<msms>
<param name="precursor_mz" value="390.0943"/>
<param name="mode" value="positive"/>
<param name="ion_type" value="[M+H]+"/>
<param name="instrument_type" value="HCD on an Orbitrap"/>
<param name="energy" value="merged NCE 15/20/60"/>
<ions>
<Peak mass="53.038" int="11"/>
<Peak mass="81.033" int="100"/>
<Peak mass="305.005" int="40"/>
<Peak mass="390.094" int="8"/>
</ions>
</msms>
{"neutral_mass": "389.0868", "precursor_ion": "C18H20N3O3S2+", "fragments": "305.005 C13H9N2O3S2+, 81.033 C5H5O+, 53.038 C4H5+", "formula": "C18H19N3O3S2", "rdbe": "11", "groups": "amide, thioether, furan, thiophene, pyrimidine", "smiles": "O=C(CSc1nc2ccsc2c(=O)n1Cc1ccco1)NC1CCCC1"}
